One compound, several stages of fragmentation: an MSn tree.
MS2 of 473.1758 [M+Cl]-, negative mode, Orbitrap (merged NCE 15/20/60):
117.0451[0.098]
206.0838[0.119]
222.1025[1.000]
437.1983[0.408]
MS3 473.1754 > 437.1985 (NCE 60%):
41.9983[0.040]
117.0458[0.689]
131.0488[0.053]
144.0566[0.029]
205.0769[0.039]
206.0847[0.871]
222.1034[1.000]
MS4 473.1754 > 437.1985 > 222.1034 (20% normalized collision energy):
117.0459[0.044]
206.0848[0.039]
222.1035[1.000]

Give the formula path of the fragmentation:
C27H26ClN4O2- -(ClH)-> C27H25N4O2- -(C13H13NO2)-> C14H12N3-
- Formula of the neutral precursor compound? C27H26N4O2
- Please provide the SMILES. COCCn1cc(CC(=O)NC(c2ccccc2)c2nc3ccccc3[nH]2)c2ccccc21
